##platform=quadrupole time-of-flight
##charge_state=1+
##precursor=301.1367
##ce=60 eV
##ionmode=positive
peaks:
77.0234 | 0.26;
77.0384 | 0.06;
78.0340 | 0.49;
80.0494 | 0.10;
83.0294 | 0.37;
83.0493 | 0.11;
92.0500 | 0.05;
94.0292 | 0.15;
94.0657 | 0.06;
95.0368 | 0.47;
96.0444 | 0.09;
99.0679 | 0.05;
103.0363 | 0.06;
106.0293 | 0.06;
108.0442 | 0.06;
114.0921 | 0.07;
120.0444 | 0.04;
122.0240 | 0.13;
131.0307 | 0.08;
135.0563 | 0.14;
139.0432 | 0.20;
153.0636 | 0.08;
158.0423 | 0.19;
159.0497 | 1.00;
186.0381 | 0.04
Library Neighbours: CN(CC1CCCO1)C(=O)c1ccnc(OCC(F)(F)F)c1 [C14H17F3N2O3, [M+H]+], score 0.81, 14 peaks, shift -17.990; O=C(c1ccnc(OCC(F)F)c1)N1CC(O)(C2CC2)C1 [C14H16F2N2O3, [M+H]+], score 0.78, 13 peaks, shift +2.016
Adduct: [M+H]+
Candidate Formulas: C14H18F2N2O3 (+2.9 ppm), C13H23ClF2O3 (-3.2 ppm), C18H21O2P (+5.0 ppm), C14H18F6 (-6.2 ppm); 36 CHNOPSFCl formulas within 10 ppm
Formula: C14H18F2N2O3
Smiles: CN(CC1CCCO1)C(=O)c1ccnc(OCC(F)F)c1
